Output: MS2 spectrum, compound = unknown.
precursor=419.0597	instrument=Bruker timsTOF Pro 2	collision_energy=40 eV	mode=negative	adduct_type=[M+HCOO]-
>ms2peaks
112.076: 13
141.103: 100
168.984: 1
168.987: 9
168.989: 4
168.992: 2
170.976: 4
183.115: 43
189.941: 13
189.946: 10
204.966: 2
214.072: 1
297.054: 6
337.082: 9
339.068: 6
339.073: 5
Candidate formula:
C16H20Cl2N2O2S
Which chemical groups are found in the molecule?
amide, thioether, benzene ring, piperidine, aryl chloride
Can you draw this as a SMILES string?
CC(=O)N1CCC(NC(=O)CSCc2ccc(Cl)cc2Cl)CC1
Record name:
N-(1-acetylpiperidin-4-yl)-2-{[(2,4-dichlorophenyl)methyl]sulfanyl}acetamide
